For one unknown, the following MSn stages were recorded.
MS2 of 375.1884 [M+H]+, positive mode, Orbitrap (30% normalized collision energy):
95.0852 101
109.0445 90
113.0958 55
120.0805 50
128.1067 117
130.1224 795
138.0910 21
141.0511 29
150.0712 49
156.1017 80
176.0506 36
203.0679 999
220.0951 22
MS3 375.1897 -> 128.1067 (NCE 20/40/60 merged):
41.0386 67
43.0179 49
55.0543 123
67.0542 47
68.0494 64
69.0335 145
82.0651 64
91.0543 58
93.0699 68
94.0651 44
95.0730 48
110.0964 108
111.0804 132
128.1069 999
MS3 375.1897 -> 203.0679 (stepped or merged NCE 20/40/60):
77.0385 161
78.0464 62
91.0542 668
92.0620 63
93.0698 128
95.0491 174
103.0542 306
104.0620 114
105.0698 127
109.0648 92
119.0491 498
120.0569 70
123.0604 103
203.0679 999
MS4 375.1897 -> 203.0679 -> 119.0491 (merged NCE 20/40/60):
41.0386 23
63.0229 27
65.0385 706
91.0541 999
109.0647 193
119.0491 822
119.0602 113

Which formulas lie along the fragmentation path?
C18H26F3N2O3+ -(C11H12F3NO2)-> C7H14NO+
C18H26F3N2O3+ -(C8H16N2O2)-> C10H10F3O+ -(C2H3F3)-> C8H7O+
1. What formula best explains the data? C18H25F3N2O3
2. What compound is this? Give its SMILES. CC(CC1CCOC1)NC(=O)NCc1ccc(COCC(F)(F)F)cc1
